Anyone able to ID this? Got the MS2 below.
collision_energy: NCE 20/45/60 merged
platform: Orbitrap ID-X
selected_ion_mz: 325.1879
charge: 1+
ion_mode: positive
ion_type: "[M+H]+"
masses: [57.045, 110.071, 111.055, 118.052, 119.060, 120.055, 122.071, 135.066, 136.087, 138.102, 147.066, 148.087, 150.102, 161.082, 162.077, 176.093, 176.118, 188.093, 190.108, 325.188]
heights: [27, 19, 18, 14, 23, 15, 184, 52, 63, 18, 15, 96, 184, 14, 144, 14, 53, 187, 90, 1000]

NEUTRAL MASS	324.1811
FRAGMENTS	188.093 C9H10N5+, 150.102 C8H12N3+, 122.071 C6H8N3+
FORMULA	C16H20N8
SMILES	Cc1ccnc(N2CCCN(c3ccc4nnc(C)n4n3)CC2)n1
